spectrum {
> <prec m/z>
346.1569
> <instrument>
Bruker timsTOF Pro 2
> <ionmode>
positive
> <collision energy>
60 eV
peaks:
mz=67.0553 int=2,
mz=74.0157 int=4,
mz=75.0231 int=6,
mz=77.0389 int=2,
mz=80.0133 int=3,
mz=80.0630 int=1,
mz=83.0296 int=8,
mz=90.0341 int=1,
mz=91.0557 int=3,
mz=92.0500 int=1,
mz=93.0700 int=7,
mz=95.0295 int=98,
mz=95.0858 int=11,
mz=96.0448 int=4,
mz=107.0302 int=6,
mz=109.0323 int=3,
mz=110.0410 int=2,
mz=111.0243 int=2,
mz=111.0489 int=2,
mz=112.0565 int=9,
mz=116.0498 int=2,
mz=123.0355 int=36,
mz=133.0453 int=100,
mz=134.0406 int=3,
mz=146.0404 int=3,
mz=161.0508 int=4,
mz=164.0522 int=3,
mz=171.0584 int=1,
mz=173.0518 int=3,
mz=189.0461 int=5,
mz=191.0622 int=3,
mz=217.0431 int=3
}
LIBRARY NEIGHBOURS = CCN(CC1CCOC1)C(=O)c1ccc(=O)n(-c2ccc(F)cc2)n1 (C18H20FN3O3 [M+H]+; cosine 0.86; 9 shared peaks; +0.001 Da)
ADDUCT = [M+H]+
FORMULA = C18H20FN3O3
PRECURSOR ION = C18H21FN3O3+
FRAGMENTS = 95.0858 C7H11+, 95.0295 C6H4F+, 93.0700 C7H9+
SMILES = CC1(CNC(=O)c2ccc(=O)n(-c3ccccc3F)n2)CCCCO1
